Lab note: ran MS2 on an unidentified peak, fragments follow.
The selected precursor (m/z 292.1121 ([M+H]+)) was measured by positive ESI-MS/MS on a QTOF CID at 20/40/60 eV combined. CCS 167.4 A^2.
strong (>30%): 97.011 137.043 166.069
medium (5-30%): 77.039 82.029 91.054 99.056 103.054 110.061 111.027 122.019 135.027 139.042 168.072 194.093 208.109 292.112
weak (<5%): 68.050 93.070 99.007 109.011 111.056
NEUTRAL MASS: 291.1041
FORMULA: C14H17N3O2S
RDBE: 8
GROUPS: amide; tertiary amine; pyrrolidine; thiophene
SMILES: Cc1cc(NC(=O)CN2CCCC2c2cccs2)on1
NAME: N-(3-methyl-1,2-oxazol-5-yl)-2-[2-(thiophen-2-yl)pyrrolidin-1-yl]acetamide
